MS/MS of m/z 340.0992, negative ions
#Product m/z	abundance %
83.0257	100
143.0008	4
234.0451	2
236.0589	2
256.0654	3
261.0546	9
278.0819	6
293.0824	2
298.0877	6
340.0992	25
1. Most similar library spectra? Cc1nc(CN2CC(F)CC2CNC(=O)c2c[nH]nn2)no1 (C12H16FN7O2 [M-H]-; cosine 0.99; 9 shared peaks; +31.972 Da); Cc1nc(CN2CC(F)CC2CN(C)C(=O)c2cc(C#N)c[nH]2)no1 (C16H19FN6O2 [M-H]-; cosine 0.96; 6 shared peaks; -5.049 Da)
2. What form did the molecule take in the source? [M-H]-
3. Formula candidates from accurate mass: C14H17ClFN5O2 (+2.9 ppm), C17H24ClNS2 (+7.6 ppm), C14H22F3NOS2 (-8.8 ppm), C13H25Cl2N3OS (-9.0 ppm), C9H19F4N3O4S (+9.5 ppm); 73 CHNOPSFCl formulas within 10 ppm
4. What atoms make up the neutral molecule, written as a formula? C14H17ClFN5O2
5. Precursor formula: C14H16ClFN5O2-
6. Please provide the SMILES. Cc1nc(CN2CC(F)CC2CNC(=O)c2cc(Cl)c[nH]2)no1
7. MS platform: Bruker timsTOF Pro 2
8. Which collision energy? 20 eV
9. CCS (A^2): 177.2
